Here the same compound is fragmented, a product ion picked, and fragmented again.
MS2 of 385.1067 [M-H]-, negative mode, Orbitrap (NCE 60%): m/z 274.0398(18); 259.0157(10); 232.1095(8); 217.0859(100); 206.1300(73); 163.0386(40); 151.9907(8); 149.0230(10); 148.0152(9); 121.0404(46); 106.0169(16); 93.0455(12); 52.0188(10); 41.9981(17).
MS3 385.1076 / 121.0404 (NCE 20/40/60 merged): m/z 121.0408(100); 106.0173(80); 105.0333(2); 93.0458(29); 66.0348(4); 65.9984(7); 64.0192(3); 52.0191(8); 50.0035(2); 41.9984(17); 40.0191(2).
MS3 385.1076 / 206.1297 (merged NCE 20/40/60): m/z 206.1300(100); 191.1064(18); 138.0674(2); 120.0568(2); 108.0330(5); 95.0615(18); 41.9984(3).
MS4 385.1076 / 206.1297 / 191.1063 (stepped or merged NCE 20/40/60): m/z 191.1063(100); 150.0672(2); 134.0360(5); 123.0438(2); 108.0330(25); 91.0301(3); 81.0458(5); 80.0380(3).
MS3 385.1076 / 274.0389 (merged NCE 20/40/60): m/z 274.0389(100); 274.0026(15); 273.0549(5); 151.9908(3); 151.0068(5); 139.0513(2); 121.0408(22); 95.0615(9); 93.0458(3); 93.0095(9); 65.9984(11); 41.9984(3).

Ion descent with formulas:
C19H18ClN4O3-, minus C6H9NO gives C13H9ClN3O2-
{"formula": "C19H19ClN4O3", "smiles": "C1CCCC1NC(=O)c1cn(C)c2c(=O)n(-c3ccc(Cl)cc3)c(=O)[nH]c12"}
